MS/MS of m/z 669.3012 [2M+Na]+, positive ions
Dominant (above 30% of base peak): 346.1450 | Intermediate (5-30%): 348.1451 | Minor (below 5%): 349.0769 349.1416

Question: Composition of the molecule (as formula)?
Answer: C17H25NO3S
Question: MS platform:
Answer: Bruker timsTOF Pro 2
Question: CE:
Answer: 40 eV
Question: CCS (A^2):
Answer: 257.9
